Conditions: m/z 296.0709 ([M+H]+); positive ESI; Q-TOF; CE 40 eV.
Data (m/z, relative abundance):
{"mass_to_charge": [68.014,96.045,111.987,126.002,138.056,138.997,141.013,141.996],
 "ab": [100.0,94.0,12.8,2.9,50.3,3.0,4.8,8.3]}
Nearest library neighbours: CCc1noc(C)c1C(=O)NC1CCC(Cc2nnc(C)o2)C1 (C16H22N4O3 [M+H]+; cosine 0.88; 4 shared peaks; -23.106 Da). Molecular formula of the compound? C12H13N3O4S. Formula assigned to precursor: C12H14N3O4S+. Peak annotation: 141.996 C5H4NO2S+, 141.013 C5H5N2OS+, 138.056 C7H8NO2+, 111.987 C4H2NOS+, 96.045 C5H6NO+. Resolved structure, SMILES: CCc1noc(C)c1C(=O)NCc1nc(C(=O)O)cs1. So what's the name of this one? 2-{[(3-ethyl-5-methyl-1,2-oxazol-4-yl)formamido]methyl}-1,3-thiazole-4-carboxylic acid.
